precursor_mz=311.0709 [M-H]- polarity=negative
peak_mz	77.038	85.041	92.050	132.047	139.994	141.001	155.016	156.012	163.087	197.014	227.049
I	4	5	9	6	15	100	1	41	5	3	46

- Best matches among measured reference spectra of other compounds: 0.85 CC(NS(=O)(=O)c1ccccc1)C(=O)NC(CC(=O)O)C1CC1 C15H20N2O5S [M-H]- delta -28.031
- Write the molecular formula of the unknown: C13H16N2O5S
- Best-matching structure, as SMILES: CN(C(=O)CNS(=O)(=O)c1ccc(C(=O)O)cc1)C1CC1
- MS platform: Bruker timsTOF Pro 2
- Energy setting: 40 eV
- Collision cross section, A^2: 175.5
